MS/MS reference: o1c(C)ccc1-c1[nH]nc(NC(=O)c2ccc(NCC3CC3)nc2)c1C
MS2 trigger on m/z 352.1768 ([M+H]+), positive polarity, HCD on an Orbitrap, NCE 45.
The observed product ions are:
High (above 30% of base peak) at m/z 121.0392 [C6H5N2O+],55.0540 [C4H7+],175.0862 [C10H11N2O+],95.0600 [C5H7N2+].
Mid (5-30%) at m/z 280.1195 [C15H14N5O+].
